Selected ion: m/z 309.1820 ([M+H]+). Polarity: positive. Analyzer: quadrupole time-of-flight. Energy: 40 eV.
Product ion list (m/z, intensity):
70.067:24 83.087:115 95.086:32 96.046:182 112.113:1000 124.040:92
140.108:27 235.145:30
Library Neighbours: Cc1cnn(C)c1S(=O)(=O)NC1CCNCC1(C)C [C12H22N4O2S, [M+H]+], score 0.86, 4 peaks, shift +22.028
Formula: C16H24N2O4
Smiles: CCOC(=O)C1(C(C)C)CCN(C(=O)Cc2cc(C)on2)C1
